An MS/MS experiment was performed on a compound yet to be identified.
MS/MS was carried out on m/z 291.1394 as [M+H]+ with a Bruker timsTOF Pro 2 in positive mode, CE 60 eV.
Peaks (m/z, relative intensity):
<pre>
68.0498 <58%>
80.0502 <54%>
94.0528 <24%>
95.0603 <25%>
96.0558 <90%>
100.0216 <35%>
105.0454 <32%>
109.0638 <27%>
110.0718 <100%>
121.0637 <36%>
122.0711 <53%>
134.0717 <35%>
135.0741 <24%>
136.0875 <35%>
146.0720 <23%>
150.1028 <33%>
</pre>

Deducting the [M+H]+ adduct from the precursor gives 291.1394 - 1.0073 = 290.1321 Da.
Of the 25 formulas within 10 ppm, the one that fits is C13H18N6S (+2.6 ppm, RDBE 8).
Assign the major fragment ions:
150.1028 C8H12N3+, loss of C5H7N3S
136.0875 C7H10N3+, loss of C6H9N3S
134.0717 C7H8N3+, loss of C6H11N3S
122.0711 C6H8N3+, loss of C7H11N3S
121.0637 C6H7N3+, loss of C7H12N3S
110.0718 C5H8N3+, loss of C8H11N3S
96.0558 C4H6N3+, loss of C9H13N3S
80.0502 C5H6N+, loss of C8H13N5S
68.0498 C4H6N+, loss of C9H13N5S
Bond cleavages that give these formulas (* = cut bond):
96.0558 *C(*)c1cc(N)[nH]n1
80.0502 *C1CCN(*)CC1
The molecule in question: 3-[1-(3-cyclopropyl-1,2,4-thiadiazol-5-yl)piperidin-4-yl]-1H-pyrazol-5-amine (C13H18N6S), SMILES Nc1cc(C2CCN(c3nc(C4CC4)ns3)CC2)n[nH]1.
